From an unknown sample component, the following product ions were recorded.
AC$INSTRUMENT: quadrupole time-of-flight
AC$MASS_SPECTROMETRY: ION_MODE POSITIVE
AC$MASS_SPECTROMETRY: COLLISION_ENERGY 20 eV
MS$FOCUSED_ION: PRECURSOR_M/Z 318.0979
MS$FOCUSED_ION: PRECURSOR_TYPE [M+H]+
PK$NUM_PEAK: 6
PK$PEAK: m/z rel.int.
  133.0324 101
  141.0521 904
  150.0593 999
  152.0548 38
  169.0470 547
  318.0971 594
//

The [M+H]+ assignment implies a neutral mass of 318.0979 - 1.0073 = 317.0906 Da.
Within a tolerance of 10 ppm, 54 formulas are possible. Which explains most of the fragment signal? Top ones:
C9H15N7O4S 0.0 ppm, 100%
C14H15ClF3N3 -0.1 ppm, 100%
C14H17F2NO3S +2.8 ppm, 100%
While C14H17F2NO3S and C9H15N7O4S explain an equal share of the peaks, the assignment goes to C14H17F2NO3S (+2.8 ppm, RDBE 6).
Assigned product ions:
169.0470 C9H7F2O+, loss of C5H11NO2S
150.0593 C5H12NO2S+, loss of C9H6F2O
141.0521 C8H7F2+, loss of C6H11NO3S
133.0324 C5H9O2S+, loss of C9H9F2NO
Substructures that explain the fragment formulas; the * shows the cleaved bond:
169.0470 *C(=O)CCc1cc(F)ccc1F
150.0593 *NCC1CCS(=O)(=O)C1
141.0521 *CCc1cc(F)ccc1F
133.0324 *CC1CCS(=O)(=O)C1
Spectrum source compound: O=C(CCc1cc(F)ccc1F)NCC1CCS(=O)(=O)C1, C14H17F2NO3S.
